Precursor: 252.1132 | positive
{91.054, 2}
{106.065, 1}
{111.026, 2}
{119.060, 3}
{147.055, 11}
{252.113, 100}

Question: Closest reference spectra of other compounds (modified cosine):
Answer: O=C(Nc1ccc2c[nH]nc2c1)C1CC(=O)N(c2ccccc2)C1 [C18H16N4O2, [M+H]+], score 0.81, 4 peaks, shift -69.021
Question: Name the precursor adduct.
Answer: [M+H]+
Question: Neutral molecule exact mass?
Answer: 251.1059
Question: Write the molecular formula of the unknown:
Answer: C15H13N3O
Question: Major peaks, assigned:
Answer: 147.055 C8H7N2O+; 119.060 C7H7N2+
Question: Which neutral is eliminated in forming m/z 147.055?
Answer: C7H7N
Question: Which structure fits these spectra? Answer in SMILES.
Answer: O=C(NCc1ccccc1)c1c[nH]c2ncccc12
Question: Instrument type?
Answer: Orbitrap ID-X
Question: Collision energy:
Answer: NCE 20
